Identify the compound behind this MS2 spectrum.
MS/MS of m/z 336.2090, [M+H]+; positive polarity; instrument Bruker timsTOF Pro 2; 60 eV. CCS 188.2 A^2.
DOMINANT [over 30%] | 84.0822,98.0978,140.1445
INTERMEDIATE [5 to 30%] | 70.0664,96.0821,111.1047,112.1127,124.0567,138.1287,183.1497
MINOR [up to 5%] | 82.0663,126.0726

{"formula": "C18H26FN3O2", "smiles": "CCCCN1CCC(NC(=O)C(=O)Nc2cc(C)ccc2F)CC1"}
